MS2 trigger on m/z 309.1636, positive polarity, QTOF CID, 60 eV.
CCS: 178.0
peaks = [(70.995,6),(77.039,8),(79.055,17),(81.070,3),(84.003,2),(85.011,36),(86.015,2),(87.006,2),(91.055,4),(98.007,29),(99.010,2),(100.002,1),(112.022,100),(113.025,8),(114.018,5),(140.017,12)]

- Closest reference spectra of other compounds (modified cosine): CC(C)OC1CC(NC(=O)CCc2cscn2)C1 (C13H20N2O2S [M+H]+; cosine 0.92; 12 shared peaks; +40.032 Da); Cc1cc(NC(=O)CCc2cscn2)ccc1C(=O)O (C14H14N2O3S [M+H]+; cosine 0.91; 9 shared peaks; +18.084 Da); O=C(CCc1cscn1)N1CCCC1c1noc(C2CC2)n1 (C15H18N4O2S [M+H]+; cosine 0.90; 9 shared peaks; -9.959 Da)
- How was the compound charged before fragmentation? [M+H]+
- What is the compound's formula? C16H24N2O2S
- State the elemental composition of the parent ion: C16H25N2O2S+
- Give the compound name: N-{3-ethoxyspiro[3.4]octan-1-yl}-3-(1,3-thiazol-4-yl)propanamide
- Any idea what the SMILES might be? CCOC1CC(NC(=O)CCc2cscn2)C12CCCC2
